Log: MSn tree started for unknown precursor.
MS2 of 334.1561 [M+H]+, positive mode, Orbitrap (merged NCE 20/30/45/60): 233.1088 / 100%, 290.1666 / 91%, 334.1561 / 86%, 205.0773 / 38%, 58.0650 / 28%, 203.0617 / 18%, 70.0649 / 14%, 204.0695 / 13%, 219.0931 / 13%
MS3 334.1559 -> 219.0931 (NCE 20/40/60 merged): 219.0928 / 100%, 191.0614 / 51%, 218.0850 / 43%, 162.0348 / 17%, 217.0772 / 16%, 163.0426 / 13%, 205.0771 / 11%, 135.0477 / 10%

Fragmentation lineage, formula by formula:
C17H21FN3O3+ -(C5H9NO2)-> C12H12FN2O+
Which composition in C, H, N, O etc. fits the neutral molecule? C17H20FN3O3. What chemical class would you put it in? Organoheterocyclic compounds > Quinolines and derivatives > Quinoline carboxylic acids. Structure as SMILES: N1(c2cc3c(cc2F)c(=O)c(C(=O)O)cn3CC)CCN(C)CC1. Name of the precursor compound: Pefloxacin.
